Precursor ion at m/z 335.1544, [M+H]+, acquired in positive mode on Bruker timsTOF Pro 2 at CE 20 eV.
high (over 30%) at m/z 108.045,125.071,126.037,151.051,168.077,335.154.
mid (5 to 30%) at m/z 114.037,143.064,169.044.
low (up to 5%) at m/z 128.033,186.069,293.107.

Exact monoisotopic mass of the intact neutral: 334.1463
Assign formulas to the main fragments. 168.077 C7H10N3O2+; 151.051 C7H7N2O2+; 126.037 C6H8NS+; 125.071 C6H9N2O+; 108.045 C6H6NO+
The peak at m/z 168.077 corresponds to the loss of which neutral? C9H13NS
Composition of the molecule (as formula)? C16H22N4O2S
What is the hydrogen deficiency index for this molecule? 8
Identify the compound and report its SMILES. c1ccnc(OCCC)c1CNC(=O)NCc1sc(C)nc1C
